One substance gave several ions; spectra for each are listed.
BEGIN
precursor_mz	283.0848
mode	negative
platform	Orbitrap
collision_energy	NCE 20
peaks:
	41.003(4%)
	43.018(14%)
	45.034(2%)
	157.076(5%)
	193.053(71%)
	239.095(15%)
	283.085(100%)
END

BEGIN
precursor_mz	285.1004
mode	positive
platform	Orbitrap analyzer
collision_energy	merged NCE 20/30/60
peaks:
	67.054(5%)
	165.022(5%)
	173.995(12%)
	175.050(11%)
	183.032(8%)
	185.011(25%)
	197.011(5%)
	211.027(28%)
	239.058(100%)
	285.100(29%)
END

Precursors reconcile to 284.0921 from 283.0848 as [M-H]-, 284.0931 from 285.1004 as [M+H]+.
What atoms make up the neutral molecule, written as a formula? C13H17ClN2O3. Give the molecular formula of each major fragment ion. from the [M-H]- precursor, 239.095 C12H16ClN2O-, 193.053 C10H10ClN2-, 157.076 C10H9N2-, 43.018 C2H3O-, 41.003 C2HO-. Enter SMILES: Clc1cc(C(=O)O)cnc1N1CCCC(OCC)C1. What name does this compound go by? 5-chloro-6-(3-ethoxypiperidin-1-yl)pyridine-3-carboxylic acid.
